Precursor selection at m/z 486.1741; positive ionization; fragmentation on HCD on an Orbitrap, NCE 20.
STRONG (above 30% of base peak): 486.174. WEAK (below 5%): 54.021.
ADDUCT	[M+H]+
CANDIDATE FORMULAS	C22H27N7O2S2 (+0.1 ppm), C20H27F4NO8 (-0.9 ppm), C21H23N7O7 (+1.9 ppm), C19H26ClF2N9S (-4.2 ppm); 151 CHNOPSFCl formulas within 5 ppm
FORMULA	C22H27N7O2S2
SMILES	CCOC(=O)CSc1nc2ccc(Nc3nc(N4CCCC4)nc(N4CCCC4)n3)cc2s1
